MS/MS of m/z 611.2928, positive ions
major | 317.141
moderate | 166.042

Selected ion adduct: [2M+Na]+
Molecular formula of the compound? C14H22N4OS
Assign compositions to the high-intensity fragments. 317.141 C14H22N4NaOS+
Anyone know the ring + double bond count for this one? 6
Proposed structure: CC(Sc1nncn1C(C)C)c1ncc(C(C)(C)C)o1
Which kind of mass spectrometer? Bruker timsTOF Pro 2
Energy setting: stepped 20/40/60 eV
Collision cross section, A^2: 253.2
